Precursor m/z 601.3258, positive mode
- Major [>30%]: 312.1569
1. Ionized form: [2M+Na]+
2. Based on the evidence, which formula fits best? C17H23NO3
3. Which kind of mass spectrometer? Bruker timsTOF Pro 2
4. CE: 20/40/60 eV combined
5. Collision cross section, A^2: 249.6
